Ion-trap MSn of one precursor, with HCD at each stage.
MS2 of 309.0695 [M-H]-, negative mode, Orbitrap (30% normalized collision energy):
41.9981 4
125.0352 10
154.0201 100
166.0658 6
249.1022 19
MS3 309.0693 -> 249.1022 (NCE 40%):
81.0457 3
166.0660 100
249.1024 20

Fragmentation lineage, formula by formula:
C17H13N2O2S- -(COS)-> C16H13N2O-
Formula: C17H14N2O2S
Smiles: c1(=O)cc(C)[nH]c(SCC(=O)c2cccc3ccccc23)n1
